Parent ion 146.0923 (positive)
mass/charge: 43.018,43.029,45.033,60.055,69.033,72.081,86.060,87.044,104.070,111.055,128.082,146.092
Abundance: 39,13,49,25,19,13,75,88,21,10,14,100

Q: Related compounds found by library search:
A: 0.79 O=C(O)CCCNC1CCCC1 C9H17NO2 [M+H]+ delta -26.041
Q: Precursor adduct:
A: [M+H]+
Q: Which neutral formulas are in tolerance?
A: C5H11N3O2 (-0.7 ppm)
Q: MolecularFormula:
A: C5H11N3O2
Q: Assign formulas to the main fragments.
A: 128.082 C5H10N3O+; 87.044 C4H7O2+; 86.060 C4H8NO+; 72.081 C4H10N+; 69.033 C4H5O+; 60.055 CH6N3+; 45.033 C2H5O+; 43.018 C2H3O+
Q: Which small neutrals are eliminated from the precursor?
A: H2O (water) to 128.082
Q: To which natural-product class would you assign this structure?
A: Amino acids and Peptides; Small peptides; Aminoacids
Q: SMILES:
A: NC(N)=NCCCC(=O)O
Q: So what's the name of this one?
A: 4-Guanidinobutyric acid
Q: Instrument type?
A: Orbitrap ID-X
Q: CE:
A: merged NCE 20/30/60
